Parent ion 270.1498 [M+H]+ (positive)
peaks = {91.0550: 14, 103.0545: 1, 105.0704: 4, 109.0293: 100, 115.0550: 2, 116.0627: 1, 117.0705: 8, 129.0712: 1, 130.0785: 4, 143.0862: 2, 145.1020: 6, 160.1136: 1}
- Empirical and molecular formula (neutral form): C17H19NO2
- Which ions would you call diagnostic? 91.0550 = benzyl/tropylium
- Candidate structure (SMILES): Cc1occc1C(=O)N1CCC(c2ccccc2)CC1
- Substance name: 1-(2-methylfuran-3-carbonyl)-4-phenylpiperidine
- MS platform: Bruker timsTOF Pro 2
- Energy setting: 40 eV
- CCS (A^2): 165.6
